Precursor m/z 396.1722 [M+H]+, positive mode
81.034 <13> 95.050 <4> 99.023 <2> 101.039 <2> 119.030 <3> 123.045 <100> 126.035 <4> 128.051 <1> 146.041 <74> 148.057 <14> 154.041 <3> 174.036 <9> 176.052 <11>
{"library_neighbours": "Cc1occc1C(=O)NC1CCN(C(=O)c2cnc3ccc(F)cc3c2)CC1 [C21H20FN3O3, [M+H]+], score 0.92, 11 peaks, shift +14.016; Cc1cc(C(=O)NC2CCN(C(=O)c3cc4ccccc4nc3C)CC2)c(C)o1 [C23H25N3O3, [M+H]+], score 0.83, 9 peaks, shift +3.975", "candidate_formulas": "C22H22FN3O3 (+1.0 ppm), C19H29ClF3NS (-3.1 ppm), C20H19F2N7 (-5.3 ppm); 103 CHNOPSFCl formulas within 10 ppm", "formula": "C22H22FN3O3", "smiles": "Cc1cc(C(=O)NC2CCN(C(=O)c3cnc4ccc(F)cc4c3)CC2)c(C)o1", "instrument": "Bruker timsTOF Pro 2", "collision_energy": "60 eV", "ccs": "201.3"}
